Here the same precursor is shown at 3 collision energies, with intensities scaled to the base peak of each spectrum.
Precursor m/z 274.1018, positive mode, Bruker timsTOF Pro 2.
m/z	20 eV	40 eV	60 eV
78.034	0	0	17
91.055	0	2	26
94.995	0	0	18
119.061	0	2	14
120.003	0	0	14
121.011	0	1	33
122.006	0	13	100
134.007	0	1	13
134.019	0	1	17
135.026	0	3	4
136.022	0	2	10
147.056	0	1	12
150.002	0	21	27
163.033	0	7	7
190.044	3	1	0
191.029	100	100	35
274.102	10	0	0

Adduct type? [M+H]+. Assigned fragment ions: 191.029 C9H7N2OS+; 147.056 C8H7N2O+; 134.007 C7H4NS+; 78.034 C5H4N+. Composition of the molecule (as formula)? C14H15N3OS. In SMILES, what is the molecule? Cn1cc(C(=O)N2CC3(CC3)C2)c(-c2cccs2)n1.
